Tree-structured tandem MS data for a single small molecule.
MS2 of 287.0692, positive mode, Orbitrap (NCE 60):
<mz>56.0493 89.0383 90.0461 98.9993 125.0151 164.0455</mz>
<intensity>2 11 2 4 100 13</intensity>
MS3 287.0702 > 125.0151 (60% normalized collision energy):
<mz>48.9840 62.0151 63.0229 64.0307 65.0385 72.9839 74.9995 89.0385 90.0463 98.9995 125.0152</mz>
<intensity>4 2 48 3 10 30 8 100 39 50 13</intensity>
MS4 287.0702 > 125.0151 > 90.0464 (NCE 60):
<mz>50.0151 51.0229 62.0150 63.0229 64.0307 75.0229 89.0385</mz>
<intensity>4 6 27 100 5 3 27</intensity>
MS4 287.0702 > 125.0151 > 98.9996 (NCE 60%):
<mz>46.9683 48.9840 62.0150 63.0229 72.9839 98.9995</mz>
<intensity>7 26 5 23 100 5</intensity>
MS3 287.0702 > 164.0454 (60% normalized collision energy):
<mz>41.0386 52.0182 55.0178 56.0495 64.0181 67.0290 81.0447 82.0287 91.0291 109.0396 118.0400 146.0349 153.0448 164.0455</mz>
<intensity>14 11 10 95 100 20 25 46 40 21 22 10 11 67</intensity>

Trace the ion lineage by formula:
C14H12ClN4O+ -(C7H6N4O)-> C7H6Cl+ -(Cl)-> C7H6+
C14H12ClN4O+ -(C7H6N4O)-> C7H6Cl+ -(C2H2)-> C5H4Cl+
- Ionized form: [M+H]+
- MolecularFormula: C14H11ClN4O
- Can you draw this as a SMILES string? O=C(NCc1cccc(Cl)c1)c1cc2ncccn2n1
- Compound: N-(3-chlorobenzyl)pyrazolo[1,5-a]pyrimidine-2-carboxamide
